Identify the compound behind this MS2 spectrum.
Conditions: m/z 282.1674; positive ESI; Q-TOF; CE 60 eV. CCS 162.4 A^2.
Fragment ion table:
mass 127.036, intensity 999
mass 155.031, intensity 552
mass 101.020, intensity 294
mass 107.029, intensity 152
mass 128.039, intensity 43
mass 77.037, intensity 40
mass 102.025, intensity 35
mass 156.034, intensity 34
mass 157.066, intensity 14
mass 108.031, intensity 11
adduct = [M+H-H2O]+
formula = C16H23F2NO2
smiles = CCC(CC)(CCO)CNC(=O)c1cc(C)c(F)cc1F
name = N-(2,2-diethyl-4-hydroxybutyl)-2,4-difluoro-5-methylbenzamide
